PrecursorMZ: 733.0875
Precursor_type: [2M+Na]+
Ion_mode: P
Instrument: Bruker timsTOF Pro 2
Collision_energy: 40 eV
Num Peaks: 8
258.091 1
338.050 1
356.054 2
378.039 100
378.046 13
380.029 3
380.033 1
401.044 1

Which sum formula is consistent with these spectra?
C13H13F4NO4S
